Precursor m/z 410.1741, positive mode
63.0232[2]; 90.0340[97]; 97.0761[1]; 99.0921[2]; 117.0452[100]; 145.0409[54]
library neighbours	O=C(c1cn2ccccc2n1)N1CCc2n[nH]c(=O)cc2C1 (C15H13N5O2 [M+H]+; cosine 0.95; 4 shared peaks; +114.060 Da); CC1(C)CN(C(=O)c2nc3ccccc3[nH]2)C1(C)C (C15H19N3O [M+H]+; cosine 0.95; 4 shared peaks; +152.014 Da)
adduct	[M+H]+
candidate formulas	C13H25F5N5O2P (+0.5 ppm), C20H20FN7O2 (+1.4 ppm), C19H24FN3O6 (+4.7 ppm), C10H30Cl2N9O2P (+7.6 ppm), C12H21F2N9O5 (+8.4 ppm); 123 CHNOPSFCl formulas within 10 ppm
formula	C20H20FN7O2
smiles	O=C(CN1CCN(C(=O)c2cccc(-n3cnnn3)c2)CC1)Nc1cccc(F)c1
instrument	Bruker timsTOF Pro 2
collision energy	60 eV
ccs	206.3
